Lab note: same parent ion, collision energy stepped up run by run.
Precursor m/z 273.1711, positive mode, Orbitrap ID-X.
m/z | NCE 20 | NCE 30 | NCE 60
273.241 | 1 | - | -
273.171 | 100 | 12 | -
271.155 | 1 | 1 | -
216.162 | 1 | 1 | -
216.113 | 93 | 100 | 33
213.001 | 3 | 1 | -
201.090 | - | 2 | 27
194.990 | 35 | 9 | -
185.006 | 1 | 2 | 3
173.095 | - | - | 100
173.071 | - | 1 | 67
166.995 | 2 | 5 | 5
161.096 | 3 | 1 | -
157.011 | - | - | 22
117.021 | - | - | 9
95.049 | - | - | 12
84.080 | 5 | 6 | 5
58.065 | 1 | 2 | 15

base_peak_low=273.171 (C15H21N4O+); base_peak_high=173.095 (C10H11N3+)
adduct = [M+H]+
fragments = 216.113 C12H14N3O+; 201.090 C11H11N3O+; 173.095 C10H11N3+; 173.071 C10H9N2O+; 58.065 C3H8N+
formula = C15H20N4O
smiles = CN1CCN(c2nc3ccc(OC)cc3nc2C)CC1
